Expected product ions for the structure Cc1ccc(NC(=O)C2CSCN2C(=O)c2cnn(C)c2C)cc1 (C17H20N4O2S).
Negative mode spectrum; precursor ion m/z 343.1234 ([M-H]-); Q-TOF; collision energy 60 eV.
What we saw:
> 30 %	84.976 [C3HOS-] 95.062 [C5H7N2-] 106.067 [C7H8N-]
5–30 %	134.036 [C6H4N3O-]
≤ 5 %	96.046 136.063 [C7H8N2O-] 164.082 [C8H10N3O-] 190.065 192.054
Collision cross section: 185.3
